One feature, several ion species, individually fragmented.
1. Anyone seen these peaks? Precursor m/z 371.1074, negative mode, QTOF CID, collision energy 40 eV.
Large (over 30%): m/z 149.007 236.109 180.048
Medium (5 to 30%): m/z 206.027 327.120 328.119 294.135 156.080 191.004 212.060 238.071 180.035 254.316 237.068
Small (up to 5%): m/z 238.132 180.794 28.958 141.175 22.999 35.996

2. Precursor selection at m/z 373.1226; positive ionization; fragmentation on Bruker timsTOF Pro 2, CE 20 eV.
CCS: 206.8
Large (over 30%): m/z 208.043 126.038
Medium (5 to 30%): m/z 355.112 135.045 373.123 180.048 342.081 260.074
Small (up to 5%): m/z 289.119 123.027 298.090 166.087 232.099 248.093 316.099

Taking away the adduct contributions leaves 372.1147 from 371.1074 as [M-H]-; 372.1153 from 373.1226 as [M+H]+.
Neutral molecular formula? C19H20N2O4S. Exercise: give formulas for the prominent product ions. from the [M-H]- precursor, 327.120 C18H19N2O2S-, 206.027 C10H8NO2S-, 191.004 C9H5NO2S-, 180.048 C9H10NOS-, 149.007 C8H5OS-. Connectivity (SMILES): CN(Cc1ccc(C(=O)O)cc1)C(=O)C1CC(=O)N(C)C1c1cccs1.
